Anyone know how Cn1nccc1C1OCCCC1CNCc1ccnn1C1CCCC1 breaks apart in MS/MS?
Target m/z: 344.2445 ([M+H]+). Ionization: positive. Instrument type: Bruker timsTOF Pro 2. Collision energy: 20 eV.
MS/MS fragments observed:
344.2449 22
315.2182 55
247.1556 4
178.1343 13
167.1181 11
149.1076 100
83.0608 19
81.0451 3
Ion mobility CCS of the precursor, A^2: 184.4
